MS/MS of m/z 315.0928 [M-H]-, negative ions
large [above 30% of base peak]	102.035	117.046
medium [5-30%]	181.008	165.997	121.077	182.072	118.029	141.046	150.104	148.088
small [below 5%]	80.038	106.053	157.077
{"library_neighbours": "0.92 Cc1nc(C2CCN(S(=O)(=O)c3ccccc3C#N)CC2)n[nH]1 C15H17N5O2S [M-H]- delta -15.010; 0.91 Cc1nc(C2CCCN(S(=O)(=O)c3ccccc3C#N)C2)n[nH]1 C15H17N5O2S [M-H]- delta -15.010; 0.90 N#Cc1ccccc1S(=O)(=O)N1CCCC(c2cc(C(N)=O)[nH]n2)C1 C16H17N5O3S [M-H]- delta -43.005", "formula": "C15H16N4O2S", "precursor_ion": "C15H15N4O2S-", "rdbe": "10", "smiles": "N#Cc1ccccc1S(=O)(=O)N1CCCC(c2ccn[nH]2)C1", "instrument": "Bruker timsTOF Pro 2", "collision_energy": "40 eV", "ccs": "165.4"}
